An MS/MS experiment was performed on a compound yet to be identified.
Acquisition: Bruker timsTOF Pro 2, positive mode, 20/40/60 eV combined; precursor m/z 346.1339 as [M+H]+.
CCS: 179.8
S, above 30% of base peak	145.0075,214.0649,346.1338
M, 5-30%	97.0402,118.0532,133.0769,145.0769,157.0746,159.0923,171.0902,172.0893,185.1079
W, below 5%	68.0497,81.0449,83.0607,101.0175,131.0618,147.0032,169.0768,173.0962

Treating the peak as [M+H]+ leaves a neutral of 346.1339 - 1.0073 = 345.1266 Da.
Elemental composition C16H19N5O2S (+2.0 ppm, RDBE 10), picked from 67 formulas within 10 ppm.
MS2 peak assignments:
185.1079 C12H13N2+, loss of C4H7N3O2S
159.0923 C10H11N2+, loss of C6H9N3O2S
145.0769 C9H9N2+, loss of C7H11N3O2S
145.0075 C4H5N2O2S+, loss of C12H15N3
133.0769 C8H9N2+, loss of C8H11N3O2S
131.0618 C8H7N2+, loss of C8H13N3O2S
118.0532 C7H6N2+, loss of C9H14N3O2S
Substructure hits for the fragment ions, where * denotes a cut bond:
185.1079 *CCC(C*)N(C)c1cccc(C#N)c1
145.0769 *C(*)N(C)c1cccc(C#N)c1
145.0075 *S(=O)(=O)c1ccnn1C
133.0769 *N(C)c1cccc(C#N)c1
All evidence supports C16H19N5O2S with the connectivity CN(c1cccc(C#N)c1)C1CCN(S(=O)(=O)c2ccnn2C)C1.
